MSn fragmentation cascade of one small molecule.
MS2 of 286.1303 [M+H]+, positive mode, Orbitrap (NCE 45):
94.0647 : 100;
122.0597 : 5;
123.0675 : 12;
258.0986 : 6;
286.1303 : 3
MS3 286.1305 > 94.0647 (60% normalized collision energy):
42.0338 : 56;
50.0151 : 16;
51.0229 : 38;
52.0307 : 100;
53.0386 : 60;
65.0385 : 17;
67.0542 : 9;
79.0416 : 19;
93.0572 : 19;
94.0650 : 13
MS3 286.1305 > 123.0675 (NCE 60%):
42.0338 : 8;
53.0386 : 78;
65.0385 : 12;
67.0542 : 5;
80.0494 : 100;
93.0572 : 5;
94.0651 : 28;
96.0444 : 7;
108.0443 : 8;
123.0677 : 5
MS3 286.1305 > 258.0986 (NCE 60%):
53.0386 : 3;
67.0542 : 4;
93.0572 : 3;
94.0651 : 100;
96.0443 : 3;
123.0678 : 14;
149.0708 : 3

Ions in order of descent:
C14H16N5O2+ -(C8H8N4O2)-> C6H8N+
C14H16N5O2+ -(C9H9NO2)-> C5H7N4+
C14H16N5O2+ -(C2H4)-> C12H12N5O2+
1. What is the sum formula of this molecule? C14H15N5O2
2. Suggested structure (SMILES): CCn1ncc2ncn(Cc3ccn(C)c(=O)c3)c(=O)c21
